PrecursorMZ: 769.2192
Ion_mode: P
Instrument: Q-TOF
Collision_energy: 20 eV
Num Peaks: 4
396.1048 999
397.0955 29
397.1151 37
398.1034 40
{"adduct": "[2M+Na]+", "neutral_mass": "373.1148", "formula": "C20H20FNO3S"}
